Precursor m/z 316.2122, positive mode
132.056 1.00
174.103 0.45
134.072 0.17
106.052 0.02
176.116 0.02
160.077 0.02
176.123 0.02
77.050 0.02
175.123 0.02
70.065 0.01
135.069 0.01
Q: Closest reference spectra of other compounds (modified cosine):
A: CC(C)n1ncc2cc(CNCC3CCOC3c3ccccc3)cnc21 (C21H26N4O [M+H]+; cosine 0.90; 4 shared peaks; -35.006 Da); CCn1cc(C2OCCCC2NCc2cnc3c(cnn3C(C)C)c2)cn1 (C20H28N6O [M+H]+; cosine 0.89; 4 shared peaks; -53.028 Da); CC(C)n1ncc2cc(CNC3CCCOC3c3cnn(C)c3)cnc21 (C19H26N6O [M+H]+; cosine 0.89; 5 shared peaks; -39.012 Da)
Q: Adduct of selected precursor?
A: [M+H]+
Q: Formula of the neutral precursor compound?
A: C17H25N5O
Q: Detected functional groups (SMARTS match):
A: lactam; tertiary amine; pyridine; piperazine; pyrazole
Q: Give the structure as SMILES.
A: C1(C(C)C)C(=O)NCCN1Cc1cnc2c(cnn2C(C)C)c1
Q: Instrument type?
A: Bruker timsTOF Pro 2
Q: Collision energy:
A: 40 eV
Q: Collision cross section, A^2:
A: 181.0
